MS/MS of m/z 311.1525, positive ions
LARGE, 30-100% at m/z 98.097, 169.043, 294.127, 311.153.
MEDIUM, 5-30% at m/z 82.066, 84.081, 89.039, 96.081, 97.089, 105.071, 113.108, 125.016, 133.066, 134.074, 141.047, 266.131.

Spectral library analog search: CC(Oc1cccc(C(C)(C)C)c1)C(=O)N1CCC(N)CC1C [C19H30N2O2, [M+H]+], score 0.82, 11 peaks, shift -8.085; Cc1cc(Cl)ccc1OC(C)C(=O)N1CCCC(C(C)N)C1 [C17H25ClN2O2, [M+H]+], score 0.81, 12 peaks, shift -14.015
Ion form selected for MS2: [M+H]+
Formula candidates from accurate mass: C16H23ClN2O2 (+1.3 ppm), C8H20FN8O2P (+6.9 ppm), C11H20F6N2O (-8.9 ppm); 32 CHNOPSFCl formulas within 10 ppm
What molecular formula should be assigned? C16H23ClN2O2
Formula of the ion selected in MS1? C16H24ClN2O2+
Best-matching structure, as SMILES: C1(C)CC(N)CCN1C(=O)C(C)Oc1cc(C)ccc1Cl
Instrument: Bruker timsTOF Pro 2
Energy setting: 20/40/60 eV combined
Collision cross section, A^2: 171.5
